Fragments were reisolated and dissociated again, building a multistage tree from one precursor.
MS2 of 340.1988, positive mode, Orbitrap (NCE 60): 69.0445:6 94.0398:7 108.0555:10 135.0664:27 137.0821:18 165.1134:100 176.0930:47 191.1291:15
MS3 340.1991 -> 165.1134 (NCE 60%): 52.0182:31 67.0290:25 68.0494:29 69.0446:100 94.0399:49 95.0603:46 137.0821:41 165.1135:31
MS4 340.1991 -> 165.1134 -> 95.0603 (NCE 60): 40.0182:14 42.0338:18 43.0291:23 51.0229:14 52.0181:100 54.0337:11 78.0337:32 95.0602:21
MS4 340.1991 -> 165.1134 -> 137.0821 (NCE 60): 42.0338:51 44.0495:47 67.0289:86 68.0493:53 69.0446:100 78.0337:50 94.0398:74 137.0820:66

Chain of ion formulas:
C16H22N9+ -(C8H9N5)-> C8H13N4+ -(C2H4)-> C6H9N4+
Question: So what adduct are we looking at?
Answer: [M+H]+
Question: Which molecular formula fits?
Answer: C16H21N9
Question: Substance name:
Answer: N-ethyl-2-(4-{3-methyl-[1,2,4]triazolo[4,3-a]pyrazin-8-yl}piperazin-1-yl)pyrimidin-4-amine
Question: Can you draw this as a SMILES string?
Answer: CCNc1ccnc(N2CCN(c3nccn4c(C)nnc34)CC2)n1
